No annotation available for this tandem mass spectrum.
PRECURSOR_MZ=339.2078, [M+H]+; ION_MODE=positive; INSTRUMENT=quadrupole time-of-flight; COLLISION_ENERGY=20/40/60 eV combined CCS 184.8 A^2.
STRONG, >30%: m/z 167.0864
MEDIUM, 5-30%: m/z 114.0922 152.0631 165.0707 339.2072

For [M+H]+ the neutral molecule weighs 339.2078 - 1.0073 = 338.2005.
Formula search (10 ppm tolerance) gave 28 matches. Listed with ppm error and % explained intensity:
C21H26N2O2 +3.2 ppm, 100%
C11H24F2N8O2 +4.4 ppm, 86%
C26H26 -8.7 ppm, 94%
Note: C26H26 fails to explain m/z 114.0922, but C21H26N2O2 accounts for it as C6H12NO+.
We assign C21H26N2O2, which fits the MS/MS peaks best (+3.2 ppm; RDBE = 10).
Peak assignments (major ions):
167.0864 C13H11+, loss of C8H16N2O2
165.0707 C13H9+, loss of C8H18N2O2
114.0922 C6H12NO+, loss of C15H15NO
Substructure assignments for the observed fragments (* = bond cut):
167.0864 *C(c1ccccc1)c1ccccc1
165.0707 *C(c1ccccc1)c1ccccc1
114.0922 *CN1CC(O)CC1C
Answer: N-(diphenylmethyl)-2-(4-hydroxy-2-methylpyrrolidin-1-yl)-N-methylacetamide; C21H26N2O2; CC1CC(O)CN1CC(=O)N(C)C(c1ccccc1)c1ccccc1
